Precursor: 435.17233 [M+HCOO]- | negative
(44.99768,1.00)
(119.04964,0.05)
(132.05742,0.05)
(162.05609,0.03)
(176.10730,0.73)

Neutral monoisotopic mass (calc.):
390.1755
Proposed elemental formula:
C21H24F2N2O3
Structure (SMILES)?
CC(NC(=O)N1CCC(c2ccc(O)cc2)CC1)c1cccc(OC(F)F)c1
MS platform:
Orbitrap ID-X
Energy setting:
NCE 60%
